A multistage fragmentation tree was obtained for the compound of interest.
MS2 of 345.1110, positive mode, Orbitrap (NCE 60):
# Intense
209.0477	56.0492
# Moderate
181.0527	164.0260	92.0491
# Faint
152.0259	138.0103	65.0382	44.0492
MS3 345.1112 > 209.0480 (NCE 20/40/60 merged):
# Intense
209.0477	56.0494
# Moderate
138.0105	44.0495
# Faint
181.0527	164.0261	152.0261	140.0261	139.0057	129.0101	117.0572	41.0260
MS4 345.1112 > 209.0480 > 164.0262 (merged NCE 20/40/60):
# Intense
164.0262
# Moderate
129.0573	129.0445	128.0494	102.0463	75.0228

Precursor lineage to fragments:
C17H18ClN4O2+ -(C7H8N2O)-> C10H10ClN2O+ -(CH3NO)-> C9H7ClN+
1. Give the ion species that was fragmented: [M+H]+
2. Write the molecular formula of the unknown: C17H17ClN4O2
3. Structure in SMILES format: O=C(CN1CCN(c2cccc(Cl)c2)C1=O)NCc1cccnc1
